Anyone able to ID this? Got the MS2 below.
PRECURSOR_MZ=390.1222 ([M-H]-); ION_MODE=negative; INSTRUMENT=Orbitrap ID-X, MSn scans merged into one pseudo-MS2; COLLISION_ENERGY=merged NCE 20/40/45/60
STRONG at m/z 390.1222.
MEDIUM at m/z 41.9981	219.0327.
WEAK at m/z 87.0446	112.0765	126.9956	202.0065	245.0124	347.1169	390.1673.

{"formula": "C19H22ClN3O4", "smiles": "COCC1(O)CCN(C(=O)Nc2ccnc(Oc3ccccc3Cl)c2)CC1"}
